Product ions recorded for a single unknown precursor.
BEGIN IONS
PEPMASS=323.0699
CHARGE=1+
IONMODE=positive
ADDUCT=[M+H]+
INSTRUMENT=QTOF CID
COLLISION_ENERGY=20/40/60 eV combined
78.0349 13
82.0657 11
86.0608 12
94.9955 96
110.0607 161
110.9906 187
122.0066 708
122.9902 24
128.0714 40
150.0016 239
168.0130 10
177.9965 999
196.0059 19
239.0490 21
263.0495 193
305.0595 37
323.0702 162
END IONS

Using [M+H]+, the arithmetic 323.0699 - 1.0073 gives 322.0626 Da for M.
Candidates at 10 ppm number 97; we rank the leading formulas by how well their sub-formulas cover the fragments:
C14H14N2O5S +0.9 ppm, 100%
C15H10N6OS -3.3 ppm, 90%
C9H9F3N6O4 -3.5 ppm, 89%
C12H16F2N2O2S2 +1.5 ppm, 64%
C11H15FN2O6S -2.7 ppm, 64%
m/z 128.0714 unexplained by C15H10N6OS; explained by C14H14N2O5S as C6H10NO2+.
Fragments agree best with C14H14N2O5S, which has 9 rings plus double bonds and a +0.9 ppm error.
With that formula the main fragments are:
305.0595 C14H13N2O4S+, loss of water (H2O)
263.0495 C12H11N2O3S+, loss of acetic acid (C2H4O2)
177.9965 C8H4NO2S+, loss of C6H11NO3
150.0016 C7H4NOS+, loss of C7H11NO4
128.0714 C6H10NO2+, loss of C8H5NO3S
122.0066 C6H4NS+, loss of C8H11NO5
110.0607 C6H8NO+, loss of C8H7NO4S
Which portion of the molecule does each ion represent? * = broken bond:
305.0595 *C(=O)CC1CN(C(=O)c2ncoc2-c2cccs2)CCO1
263.0495 *C1CN(C(=O)c2ncoc2-c2cccs2)CCO1
177.9965 *C(=O)c1ncoc1-c1cccs1
150.0016 *c1ncoc1-c1cccs1
Candidate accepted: O=C(O)CC1CN(C(=O)c2ncoc2-c2cccs2)CCO1, C14H14N2O5S.
